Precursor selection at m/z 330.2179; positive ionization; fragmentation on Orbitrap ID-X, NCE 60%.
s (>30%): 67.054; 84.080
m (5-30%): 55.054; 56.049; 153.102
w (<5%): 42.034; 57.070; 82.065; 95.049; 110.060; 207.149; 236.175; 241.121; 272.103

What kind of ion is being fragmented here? [M+H]+
From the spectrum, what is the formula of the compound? C19H27N3O2
Please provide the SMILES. CC(C)(C)c1ccc(OCC2CCN(C(=O)C3CC=CC3)C2)nn1
Substance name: 3-tert-butyl-6-{[1-(cyclopent-3-ene-1-carbonyl)pyrrolidin-3-yl]methoxy}pyridazine
